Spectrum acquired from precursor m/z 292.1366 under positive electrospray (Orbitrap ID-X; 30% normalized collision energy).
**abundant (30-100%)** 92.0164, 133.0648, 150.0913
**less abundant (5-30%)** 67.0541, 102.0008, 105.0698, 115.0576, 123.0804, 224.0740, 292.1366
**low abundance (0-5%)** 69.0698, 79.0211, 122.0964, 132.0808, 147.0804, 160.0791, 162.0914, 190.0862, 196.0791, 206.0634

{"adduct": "[M+H-H2O]+", "candidate_formulas": "C16H23NO3S (+0.1 ppm), C11H24ClN5OS (+2.8 ppm), C13H21F2NO5 (+3.6 ppm); 13 CHNOPSFCl formulas within 5 ppm", "formula": "C16H23NO3S", "rdbe": "6", "smiles": "O=C(CSC1CCCC1)NCC1(O)CCCc2occc21"}
